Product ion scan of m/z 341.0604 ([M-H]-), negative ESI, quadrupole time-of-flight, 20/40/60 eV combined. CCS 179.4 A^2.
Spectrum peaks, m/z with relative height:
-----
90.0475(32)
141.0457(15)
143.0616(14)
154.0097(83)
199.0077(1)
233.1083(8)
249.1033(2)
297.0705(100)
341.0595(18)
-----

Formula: C17H14N2O4S
Groups: carboxylic acid, aniline nitrogen, nitrile, sulfonamide, benzene ring
Name: 4-[(6-cyano-2,3-dihydro-1H-indol-1-yl)sulfonyl]-2-methylbenzoic acid
Smiles: Cc1cc(S(=O)(=O)N2CCc3ccc(C#N)cc32)ccc1C(=O)O
